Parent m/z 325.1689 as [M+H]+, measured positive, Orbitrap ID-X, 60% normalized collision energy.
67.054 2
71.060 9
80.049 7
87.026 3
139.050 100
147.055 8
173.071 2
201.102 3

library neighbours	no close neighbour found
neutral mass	324.1620
candidate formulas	C13H26FN2O4P (+0.6 ppm), C15H24N4O2S (-1.2 ppm), C23H20N2 (-3.2 ppm), C17H25ClN2O2 (+3.6 ppm); 14 CHNOPSFCl formulas within 5 ppm
formula	C15H24N4O2S
smiles	COc1nn(C)cc1C(=O)N1CCCN(C2CCSC2)CC1
name	1-(3-methoxy-1-methyl-1H-pyrazole-4-carbonyl)-4-(thiolan-3-yl)-1,4-diazepane
